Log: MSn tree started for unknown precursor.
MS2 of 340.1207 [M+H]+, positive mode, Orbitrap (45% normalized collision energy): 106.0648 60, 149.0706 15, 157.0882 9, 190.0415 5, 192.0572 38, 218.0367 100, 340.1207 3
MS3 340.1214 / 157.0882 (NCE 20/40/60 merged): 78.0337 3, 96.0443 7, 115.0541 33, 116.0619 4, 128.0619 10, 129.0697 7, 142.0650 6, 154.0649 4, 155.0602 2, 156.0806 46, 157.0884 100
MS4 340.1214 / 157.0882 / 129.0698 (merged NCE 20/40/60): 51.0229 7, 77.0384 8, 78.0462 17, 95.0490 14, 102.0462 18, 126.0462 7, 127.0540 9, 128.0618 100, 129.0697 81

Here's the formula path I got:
C19H19ClN3O+, minus C8H8ClN2O gives C11H11N+, minus CH2N gives C10H9+
Predicted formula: C19H18ClN3O
Best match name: 4-(4-CHLOROPHENYL)-1-METHYL-N-[1-(PYRIDIN-3-YL)ETHYL]-1H-PYRROLE-2-CARBOXAMIDE
2D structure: c1c(-c2ccc(Cl)cc2)cn(C)c1C(=O)NC(C)c1cccnc1
